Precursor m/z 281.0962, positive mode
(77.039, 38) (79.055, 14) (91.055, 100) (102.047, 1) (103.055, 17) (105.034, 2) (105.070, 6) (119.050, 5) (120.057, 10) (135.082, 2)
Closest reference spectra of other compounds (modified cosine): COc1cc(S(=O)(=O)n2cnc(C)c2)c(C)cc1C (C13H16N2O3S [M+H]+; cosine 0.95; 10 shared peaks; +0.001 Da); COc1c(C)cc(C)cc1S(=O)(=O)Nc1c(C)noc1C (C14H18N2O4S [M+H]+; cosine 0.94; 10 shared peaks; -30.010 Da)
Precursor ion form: [M+H]+
Candidate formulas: C13H16N2O3S (+2.7 ppm), C16H12F4 (+5.0 ppm), C9H16N2O8 (-6.2 ppm), C15H17ClO3 (+8.2 ppm), C7H16ClF3N4O2 (-8.8 ppm); 34 CHNOPSFCl formulas within 10 ppm
Give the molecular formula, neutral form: C13H16N2O3S
Annotate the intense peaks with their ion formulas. 120.057 C8H8O+, 119.050 C8H7O+, 105.070 C8H9+, 103.055 C8H7+, 91.055 C7H7+, 77.039 C6H5+
Which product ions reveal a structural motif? 77.039 = phenyl
IHD? 7
Inferred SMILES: COc1cc(S(=O)(=O)n2ccc(C)n2)c(C)cc1C
Instrument: Bruker timsTOF Pro 2
Which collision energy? 60 eV
CCS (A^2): 160.3
